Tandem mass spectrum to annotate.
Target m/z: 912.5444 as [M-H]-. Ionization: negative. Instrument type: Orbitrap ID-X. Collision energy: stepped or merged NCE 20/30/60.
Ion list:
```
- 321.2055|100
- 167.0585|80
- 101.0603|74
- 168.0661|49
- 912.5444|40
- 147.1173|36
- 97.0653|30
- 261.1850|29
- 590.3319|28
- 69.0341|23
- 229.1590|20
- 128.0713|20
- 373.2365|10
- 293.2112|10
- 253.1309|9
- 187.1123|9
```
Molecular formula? C51H79NO13
SMILES: C(=O)(C(=O)C1(O)OC(CC(OC)C(C)=CC=CC=CC(C)CC(C)C(=O)C(OC)C(O)C(C)=CC(C)C(=O)C=CC(C)CC2CCC(O)C(OC)C2)CCC1C)N1CCCCC1C(=O)O
Proper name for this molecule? Seco Rapamycin
